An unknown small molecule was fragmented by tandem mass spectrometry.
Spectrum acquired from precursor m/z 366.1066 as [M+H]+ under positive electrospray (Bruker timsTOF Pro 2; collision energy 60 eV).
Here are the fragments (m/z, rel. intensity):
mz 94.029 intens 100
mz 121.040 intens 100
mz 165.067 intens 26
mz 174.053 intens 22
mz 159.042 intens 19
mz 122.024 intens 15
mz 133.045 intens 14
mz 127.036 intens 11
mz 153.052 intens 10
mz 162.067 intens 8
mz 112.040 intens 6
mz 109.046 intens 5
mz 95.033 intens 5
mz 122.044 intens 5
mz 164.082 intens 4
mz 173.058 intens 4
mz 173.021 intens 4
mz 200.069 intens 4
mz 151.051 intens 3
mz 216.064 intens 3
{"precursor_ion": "C17H15F3N3O3+", "formula": "C17H14F3N3O3", "smiles": "O=C1NCCN(C(=O)c2ncccc2O)C1c1ccc(C(F)(F)F)cc1"}
